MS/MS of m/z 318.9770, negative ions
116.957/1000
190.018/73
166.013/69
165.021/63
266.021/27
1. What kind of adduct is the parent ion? [M-H]-
2. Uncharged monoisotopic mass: 319.9845
3. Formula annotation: C14H9ClN2OS2
4. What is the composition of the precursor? C14H8ClN2OS2-
5. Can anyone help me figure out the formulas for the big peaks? 116.957 C4H2ClS-
6. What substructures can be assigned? amide, benzene ring, thiophene, thiazole, aryl chloride
7. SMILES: c1cc(-c2nccs2)ccc1NC(=O)c1sccc1Cl
8. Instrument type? Bruker timsTOF Pro 2
9. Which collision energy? 60 eV
10. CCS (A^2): 171.3
